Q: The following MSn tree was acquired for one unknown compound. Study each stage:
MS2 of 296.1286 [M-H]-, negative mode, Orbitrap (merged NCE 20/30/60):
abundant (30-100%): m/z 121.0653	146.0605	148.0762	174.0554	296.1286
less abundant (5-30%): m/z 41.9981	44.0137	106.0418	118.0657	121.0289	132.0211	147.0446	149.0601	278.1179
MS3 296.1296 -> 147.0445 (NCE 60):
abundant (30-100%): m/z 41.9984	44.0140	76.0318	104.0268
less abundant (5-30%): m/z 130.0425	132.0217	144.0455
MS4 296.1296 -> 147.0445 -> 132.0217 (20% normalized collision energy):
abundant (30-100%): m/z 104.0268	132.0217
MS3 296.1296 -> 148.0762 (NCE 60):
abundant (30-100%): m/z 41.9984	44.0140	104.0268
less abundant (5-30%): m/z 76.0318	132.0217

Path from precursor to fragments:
C18H18NO3- -(C9H11NO)-> C9H7O2- -(CH3)-> C8H4O2-
C18H18NO3- -(C9H8O2)-> C9H10NO-
Question: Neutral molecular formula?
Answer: C18H19NO3
Question: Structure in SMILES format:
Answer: COc1cccc(CC(=O)NC2c3ccccc3CC2O)c1
